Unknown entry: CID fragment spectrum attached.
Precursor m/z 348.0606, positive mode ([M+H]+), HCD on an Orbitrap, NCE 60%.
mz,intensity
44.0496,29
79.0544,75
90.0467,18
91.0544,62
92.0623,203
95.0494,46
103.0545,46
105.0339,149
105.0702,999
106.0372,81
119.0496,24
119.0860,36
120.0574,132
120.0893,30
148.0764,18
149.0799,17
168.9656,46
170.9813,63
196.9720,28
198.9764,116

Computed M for [M+H]+: 348.0606 - 1.0073 = 347.0533
Elemental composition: C17H18BrNO2, +3.6 ppm, RDBE 9.
Working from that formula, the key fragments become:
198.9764 C8H8BrO+, loss of C9H11NO
120.0574 C8H8O+, loss of C9H11BrNO
105.0702 C8H9+, loss of C9H10BrNO2
105.0339 C7H5O+, loss of C10H14BrNO
92.0623 C7H8+, loss of C10H11BrNO2
Pretty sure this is Cc1ccc(OCC(=O)NC(C)c2ccccc2)c(Br)c1 - formula checks out as C17H18BrNO2.
